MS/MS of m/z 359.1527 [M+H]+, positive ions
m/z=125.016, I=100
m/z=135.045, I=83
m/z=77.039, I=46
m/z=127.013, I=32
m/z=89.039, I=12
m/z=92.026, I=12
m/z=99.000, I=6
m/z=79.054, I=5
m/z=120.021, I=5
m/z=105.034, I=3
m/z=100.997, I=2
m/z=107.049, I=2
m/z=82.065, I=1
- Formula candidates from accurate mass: C20H23ClN2O2 (+1.7 ppm), C19H28Cl2O2 (-3.4 ppm), C13H26O11 (-5.8 ppm), C17H23FO7 (+7.4 ppm); 77 CHNOPSFCl formulas within 10 ppm
- Determine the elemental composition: C20H23ClN2O2
- Which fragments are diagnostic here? 135.045 = methylenedioxybenzyl or methoxybenzoyl; 125.016 = chlorobenzyl; 105.034 = benzoyl; 77.039 = phenyl
- Enter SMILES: O(C)c1ccccc1C(=O)NC1CCN(Cc2ccc(Cl)cc2)CC1
- Which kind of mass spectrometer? Bruker timsTOF Pro 2
- Energy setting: 60 eV
- CCS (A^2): 188.0
